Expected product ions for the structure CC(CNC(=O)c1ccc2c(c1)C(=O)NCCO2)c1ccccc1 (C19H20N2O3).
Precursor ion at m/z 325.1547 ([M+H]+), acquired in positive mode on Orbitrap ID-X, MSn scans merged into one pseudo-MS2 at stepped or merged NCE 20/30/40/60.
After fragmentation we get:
190.0498|100.0 91.0539|43.4 79.0177|36.7 207.0763|11.6 325.1546|10.5 65.0385|8.8 119.0127|7.9
